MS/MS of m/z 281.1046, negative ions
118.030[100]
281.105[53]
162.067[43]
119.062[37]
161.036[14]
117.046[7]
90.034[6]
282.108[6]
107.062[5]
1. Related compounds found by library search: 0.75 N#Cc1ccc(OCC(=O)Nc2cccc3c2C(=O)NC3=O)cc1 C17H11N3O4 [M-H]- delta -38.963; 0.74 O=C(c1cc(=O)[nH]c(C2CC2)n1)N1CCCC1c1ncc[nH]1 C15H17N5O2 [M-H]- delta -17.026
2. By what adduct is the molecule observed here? [M-H]-
3. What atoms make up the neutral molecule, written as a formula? C15H14N4O2
4. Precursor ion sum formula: C15H13N4O2-
5. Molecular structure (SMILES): O=C(c1cc2ncccc2o1)N1CCCC1c1ncc[nH]1
6. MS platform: Bruker timsTOF Pro 2
7. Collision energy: 20/40/60 eV combined
8. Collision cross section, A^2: 165.9
